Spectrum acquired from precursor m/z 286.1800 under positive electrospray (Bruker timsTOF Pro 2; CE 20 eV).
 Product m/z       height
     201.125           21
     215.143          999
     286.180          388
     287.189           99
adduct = [M+H-H2O]+
candidate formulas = C18H25NO3 (-0.5 ppm), C8H23F2N7O3 (+0.8 ppm), C12H26N5O2P (+2.9 ppm), C15H26FNO4 (-4.3 ppm); 13 CHNOPSFCl formulas within 10 ppm
formula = C18H25NO3
precursor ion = C18H24NO2+
fragments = 215.143 C15H19O+
smiles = CC1(C)CCC(C)(C)c2cc(C(=O)NCCC(=O)O)ccc21
name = 3-[(5,5,8,8-tetramethyl-5,6,7,8-tetrahydronaphthalen-2-yl)formamido]propanoic acid
